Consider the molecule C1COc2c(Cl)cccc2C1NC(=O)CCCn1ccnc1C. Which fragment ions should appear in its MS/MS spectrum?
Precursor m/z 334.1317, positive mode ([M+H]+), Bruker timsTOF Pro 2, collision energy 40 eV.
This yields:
# major (over 30%)
86.0604 [C4H8NO+]; 139.0319 [C8H8Cl+]; 167.0266 [C9H8ClO+]
# moderate (5 to 30%)
83.0605 [C4H7N2+]; 103.0549 [C8H7+]; 132.0578
# minor (up to 5%)
131.0497 [C9H7O+]
